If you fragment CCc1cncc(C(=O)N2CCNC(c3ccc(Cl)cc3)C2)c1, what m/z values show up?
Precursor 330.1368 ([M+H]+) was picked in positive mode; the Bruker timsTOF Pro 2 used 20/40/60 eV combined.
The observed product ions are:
93.058 13
106.066 6
107.073 3
108.081 7
136.076 62
193.053 6
195.069 4
247.064 4
259.064 16
330.138 100
